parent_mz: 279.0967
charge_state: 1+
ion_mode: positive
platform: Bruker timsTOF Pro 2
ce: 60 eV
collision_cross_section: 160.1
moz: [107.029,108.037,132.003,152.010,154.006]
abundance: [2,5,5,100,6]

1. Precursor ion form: [M+H]+
2. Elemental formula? C14H15FN2OS
3. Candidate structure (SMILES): CCCC(=O)NCc1nc(-c2ccccc2F)cs1
4. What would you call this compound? N-{[4-(2-fluorophenyl)-1,3-thiazol-2-yl]methyl}butanamide
